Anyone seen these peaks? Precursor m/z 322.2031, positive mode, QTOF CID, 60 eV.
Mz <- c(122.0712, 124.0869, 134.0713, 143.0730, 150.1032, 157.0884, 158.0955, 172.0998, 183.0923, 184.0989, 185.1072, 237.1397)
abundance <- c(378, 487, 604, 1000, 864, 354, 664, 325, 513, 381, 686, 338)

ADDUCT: [M+H]+
CANDIDATE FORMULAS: C19H23N5 (+1.5 ppm), C18H28ClN3 (-4.2 ppm), C16H27N5S (-9.0 ppm); 18 CHNOPSFCl formulas within 10 ppm
FORMULA: C19H23N5
GROUPS: benzene ring; pyridine; piperidine
SMILES: Cc1nc2ccccc2c(N2CCC(c3nncn3C)CC2)c1C
NAME: 2,3-dimethyl-4-[4-(4-methyl-4H-1,2,4-triazol-3-yl)piperidin-1-yl]quinoline
